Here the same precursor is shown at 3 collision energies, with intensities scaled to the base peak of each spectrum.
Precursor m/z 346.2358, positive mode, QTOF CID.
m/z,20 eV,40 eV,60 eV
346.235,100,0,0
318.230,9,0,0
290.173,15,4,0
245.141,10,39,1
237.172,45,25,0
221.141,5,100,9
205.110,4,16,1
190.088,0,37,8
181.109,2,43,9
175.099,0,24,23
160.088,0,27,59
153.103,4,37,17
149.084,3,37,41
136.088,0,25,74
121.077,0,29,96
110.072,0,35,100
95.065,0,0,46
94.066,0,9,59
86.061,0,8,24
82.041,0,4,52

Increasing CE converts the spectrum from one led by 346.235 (C17H28N7O+) to one led by 110.072 (C5H8N3+).
adduct: [M+H]+
fragments: 290.173 C13H20N7O+; 237.172 C12H21N4O+; 221.141 C11H17N4O+; 205.110 C10H13N4O+; 190.088 C9H10N4O+; 181.109 C8H13N4O+; 175.099 C9H11N4+; 160.088 C9H10N3+
formula: C17H27N7O
smiles: C1C(OC)CC(c2nc(C3CC3)n[nH]2)N1Cc1cn(C(C)(C)C)nn1
